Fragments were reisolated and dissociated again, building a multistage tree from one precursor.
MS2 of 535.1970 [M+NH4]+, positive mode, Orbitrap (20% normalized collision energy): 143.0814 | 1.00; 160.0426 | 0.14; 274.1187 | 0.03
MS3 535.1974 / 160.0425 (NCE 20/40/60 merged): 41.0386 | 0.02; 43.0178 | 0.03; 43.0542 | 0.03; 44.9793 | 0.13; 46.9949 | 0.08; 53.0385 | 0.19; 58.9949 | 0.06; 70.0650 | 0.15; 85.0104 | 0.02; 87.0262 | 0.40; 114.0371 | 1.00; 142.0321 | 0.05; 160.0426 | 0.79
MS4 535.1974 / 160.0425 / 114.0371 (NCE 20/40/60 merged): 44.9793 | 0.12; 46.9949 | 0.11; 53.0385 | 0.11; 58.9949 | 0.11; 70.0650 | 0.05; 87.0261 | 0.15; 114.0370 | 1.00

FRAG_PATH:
C23H31N6O7S+, minus C17H21N5O5 gives C6H10NO2S+, minus CH2O2 gives C5H8NS+
formula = C23H27N5O7S
smiles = CCN1CCN(C(=O)NC(C(=O)NC2C(=O)N3C2SC(C)(C)C3C(=O)O)c2ccccc2)C(=O)C1=O
name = piperacillin
